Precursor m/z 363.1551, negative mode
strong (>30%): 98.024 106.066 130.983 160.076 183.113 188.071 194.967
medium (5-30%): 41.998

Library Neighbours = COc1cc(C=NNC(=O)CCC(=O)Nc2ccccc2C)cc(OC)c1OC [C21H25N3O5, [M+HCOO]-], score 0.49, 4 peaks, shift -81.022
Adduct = [M+HCOO]-
Formula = C17H22N2O4
Smiles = Cc1ccc(NC(=O)C2CC(=O)N(CC(C)C)C2)cc1C(=O)O
Instrument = Orbitrap ID-X
Collision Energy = 60% (normalized)
